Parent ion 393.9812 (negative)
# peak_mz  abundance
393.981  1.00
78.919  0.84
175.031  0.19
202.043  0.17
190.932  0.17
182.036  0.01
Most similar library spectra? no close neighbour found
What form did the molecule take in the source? [M-H]-
Enter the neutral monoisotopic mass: 394.9881
Composition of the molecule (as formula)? C16H9BrF3N3O
What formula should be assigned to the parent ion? C16H8BrF3N3O-
Neutral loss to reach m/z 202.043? C6H3BrF2
Functional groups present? amide; benzene ring; pyrazole; aryl fluoride; aryl bromide
Annotated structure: O=C(Nc1cnn(-c2ccccc2F)c1)c1cc(F)c(F)cc1Br
Instrument: Bruker timsTOF Pro 2
CE: 20/40/60 eV combined
Collision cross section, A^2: 178.5
